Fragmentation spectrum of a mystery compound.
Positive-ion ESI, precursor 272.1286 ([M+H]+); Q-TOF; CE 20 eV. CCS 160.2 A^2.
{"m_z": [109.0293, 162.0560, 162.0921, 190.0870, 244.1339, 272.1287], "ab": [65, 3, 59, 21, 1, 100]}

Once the [M+H]+ adduct is accounted for, M = 272.1286 - 1.0073 = 271.1213 Da.
Got 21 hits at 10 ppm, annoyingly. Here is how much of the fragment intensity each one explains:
C16H17NO3 +1.8 ppm, 100%
C11H18ClN5O +4.9 ppm, 100%
C10H18N5O2P +5.6 ppm, 100%
C9H14FN7O2 +7.5 ppm, 100%
C8H22ClN5OS -7.5 ppm, 85%
Candidate C16H17NO3 preferred (+1.8 ppm, RDBE 9); candidates such as C11H18ClN5O achieve the same coverage only with more heteroatom kinds.
With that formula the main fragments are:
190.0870 C11H12NO2+, loss of C5H6O
162.0921 C10H12NO+, loss of C6H6O2
162.0560 C9H8NO2+, loss of C7H10O
109.0293 C6H5O2+, loss of C10H13NO
Portions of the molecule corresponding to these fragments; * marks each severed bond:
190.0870 *C(=O)N1CCCc2cc(OC)ccc21
162.0921 *N1CCCc2cc(OC)ccc21
109.0293 *C(=O)c1occc1C
Final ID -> COc1ccc2c(c1)CCCN2C(=O)c1occc1C | C16H17NO3
